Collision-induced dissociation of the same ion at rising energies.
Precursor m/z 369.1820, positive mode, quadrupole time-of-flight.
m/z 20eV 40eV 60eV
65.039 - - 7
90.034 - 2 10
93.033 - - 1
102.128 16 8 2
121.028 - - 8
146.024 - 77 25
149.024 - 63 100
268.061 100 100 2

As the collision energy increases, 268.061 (C15H10NO4+) gives way to 149.024 (C8H5O3+) as the dominant ion.
Question: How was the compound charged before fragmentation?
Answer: [M+H]+
Question: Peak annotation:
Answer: 268.061 C15H10NO4+; 149.024 C8H5O3+; 146.024 C8H4NO2+; 102.128 C6H16N+
Question: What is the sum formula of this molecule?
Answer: C21H24N2O4
Question: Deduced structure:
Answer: CCCN(C(=O)c1ccccc1NC(=O)c1cccc2c1OCO2)C(C)C
